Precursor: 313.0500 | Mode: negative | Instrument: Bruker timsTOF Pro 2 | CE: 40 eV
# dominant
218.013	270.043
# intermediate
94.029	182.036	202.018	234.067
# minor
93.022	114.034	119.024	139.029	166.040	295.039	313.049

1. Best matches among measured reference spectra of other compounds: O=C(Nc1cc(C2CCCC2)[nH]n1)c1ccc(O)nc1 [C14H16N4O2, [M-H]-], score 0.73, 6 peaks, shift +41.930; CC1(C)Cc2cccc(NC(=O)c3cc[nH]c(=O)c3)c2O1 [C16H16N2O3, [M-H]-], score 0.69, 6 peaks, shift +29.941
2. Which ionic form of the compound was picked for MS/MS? [M-H]-
3. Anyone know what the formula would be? C15H11ClN4O2
4. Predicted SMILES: c1(Cl)cccc(-c2cc(NC(=O)c3cc(O)ccn3)[nH]n2)c1
